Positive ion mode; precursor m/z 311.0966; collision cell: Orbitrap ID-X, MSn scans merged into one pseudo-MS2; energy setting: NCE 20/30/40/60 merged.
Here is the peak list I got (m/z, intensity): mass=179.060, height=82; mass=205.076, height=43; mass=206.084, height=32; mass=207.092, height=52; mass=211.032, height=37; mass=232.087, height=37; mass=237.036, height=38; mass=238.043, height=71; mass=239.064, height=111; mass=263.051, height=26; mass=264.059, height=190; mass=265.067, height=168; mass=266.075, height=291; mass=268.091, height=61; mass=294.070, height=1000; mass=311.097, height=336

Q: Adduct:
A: [M+H]+
Q: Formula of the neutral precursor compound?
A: C16H14N4OS
Q: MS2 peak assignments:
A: 294.070 C16H12N3OS+; 266.075 C15H12N3S+; 265.067 C15H11N3S+; 264.059 C15H10N3S+; 238.043 C13H8N3S+
Q: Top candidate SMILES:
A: NC(=O)c1sc2nc3c(c(-c4cccnc4)c2c1N)CCC3
